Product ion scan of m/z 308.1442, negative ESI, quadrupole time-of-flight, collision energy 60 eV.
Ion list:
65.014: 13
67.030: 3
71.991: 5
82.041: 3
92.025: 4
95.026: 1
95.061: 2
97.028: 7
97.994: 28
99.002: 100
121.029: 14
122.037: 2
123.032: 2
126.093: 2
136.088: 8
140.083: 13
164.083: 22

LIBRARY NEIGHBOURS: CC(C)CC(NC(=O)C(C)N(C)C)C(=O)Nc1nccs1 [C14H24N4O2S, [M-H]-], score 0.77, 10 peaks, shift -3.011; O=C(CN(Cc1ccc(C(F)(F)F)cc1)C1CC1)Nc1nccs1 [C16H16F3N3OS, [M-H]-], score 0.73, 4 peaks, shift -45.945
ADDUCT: [M-H]-
FORMULA: C15H23N3O2S
FRAGMENTS: 121.029 C7H5O2-; 99.002 C3H3N2S-; 97.994 C3H2N2S-
SMILES: CC(C)C(NC(=O)C1CCCCC1)C(=O)Nc1nccs1
